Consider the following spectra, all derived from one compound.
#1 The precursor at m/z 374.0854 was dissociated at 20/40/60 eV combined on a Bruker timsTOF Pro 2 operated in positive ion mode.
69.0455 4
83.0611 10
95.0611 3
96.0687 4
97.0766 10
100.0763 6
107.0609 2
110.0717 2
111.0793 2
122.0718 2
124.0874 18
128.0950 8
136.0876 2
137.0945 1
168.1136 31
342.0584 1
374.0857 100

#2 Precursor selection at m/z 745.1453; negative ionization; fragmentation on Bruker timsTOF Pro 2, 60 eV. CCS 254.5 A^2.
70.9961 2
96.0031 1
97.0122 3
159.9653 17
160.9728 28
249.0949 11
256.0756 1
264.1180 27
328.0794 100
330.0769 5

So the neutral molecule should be 373.0781 from 374.0854 as [M+H]+; 373.0763 from 745.1453 as [2M-H]-.
{"formula": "C14H19N3O5S2", "fragments": "from the [2M-H]- precursor, 328.0794 C13H18N3O3S2-", "smiles": "COCCn1nc(C)c(NS(=O)(=O)c2cc(C)c(C(=O)O)s2)c1C"}
